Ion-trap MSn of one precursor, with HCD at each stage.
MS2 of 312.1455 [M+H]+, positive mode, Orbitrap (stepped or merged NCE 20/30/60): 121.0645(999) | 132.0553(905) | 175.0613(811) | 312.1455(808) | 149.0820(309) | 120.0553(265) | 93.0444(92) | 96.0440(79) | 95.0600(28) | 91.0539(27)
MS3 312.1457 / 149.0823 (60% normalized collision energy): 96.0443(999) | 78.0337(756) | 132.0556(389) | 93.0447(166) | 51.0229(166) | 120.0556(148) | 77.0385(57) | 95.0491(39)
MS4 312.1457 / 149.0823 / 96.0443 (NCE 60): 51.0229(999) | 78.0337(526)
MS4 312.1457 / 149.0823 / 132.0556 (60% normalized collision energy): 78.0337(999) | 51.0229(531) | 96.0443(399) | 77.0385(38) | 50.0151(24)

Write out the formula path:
C16H18N5O2+, minus C9H9NO2 gives C7H9N4+, minus H3N gives C7H6N3+
Formula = C16H17N5O2
Smiles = COc1ccc(CNC(=O)NCc2nnc3ccccn23)cc1
Name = 1-(4-methoxybenzyl)-3-([1,2,4]triazolo[4,3-a]pyridin-3-ylmethyl)urea
